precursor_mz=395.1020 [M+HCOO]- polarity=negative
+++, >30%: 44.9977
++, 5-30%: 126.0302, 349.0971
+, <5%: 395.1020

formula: C15H18N4O4S
precursor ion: C16H19N4O6S-
fragments: 349.0971 C15H17N4O4S-, 44.9977 CHO2-
smiles: CCOC(=O)c1cc(S(=O)(=O)N2CCn3cnnc3C2)ccc1C
instrument: Orbitrap ID-X
collision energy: 15% (normalized)
